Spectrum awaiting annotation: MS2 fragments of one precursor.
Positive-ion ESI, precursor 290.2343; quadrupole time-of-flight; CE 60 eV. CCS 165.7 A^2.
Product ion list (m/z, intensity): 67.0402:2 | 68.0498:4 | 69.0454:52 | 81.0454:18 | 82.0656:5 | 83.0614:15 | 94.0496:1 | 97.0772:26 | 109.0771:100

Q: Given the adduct [M+H]+, what is the neutral mass? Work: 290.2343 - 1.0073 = 289.2270 Da.
The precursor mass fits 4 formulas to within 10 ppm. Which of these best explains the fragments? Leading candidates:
C16H27N5 +1.3 ppm, 99%
C13H28FN5O -2.6 ppm, 99%
C15H32ClN3 -5.0 ppm, 0%
C15H31NO4 +5.9 ppm, 1%
Equal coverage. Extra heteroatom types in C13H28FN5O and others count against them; C16H27N5 stands (+1.3 ppm, RDBE 6).
What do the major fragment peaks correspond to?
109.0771 C6H9N2+, loss of C10H19N3
97.0772 C5H9N2+, loss of C11H19N3
83.0614 C4H7N2+, loss of C12H21N3
81.0454 C4H5N2+, loss of C12H23N3
69.0454 C3H5N2+, loss of C13H23N3
Thus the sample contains [1-(1-tert-butyl-3-methyl-1H-pyrazol-4-yl)ethyl][(1-ethyl-1H-pyrazol-5-yl)methyl]amine (C16H27N5), drawn as CCn1nccc1CNC(C)c1cn(C(C)(C)C)nc1C.
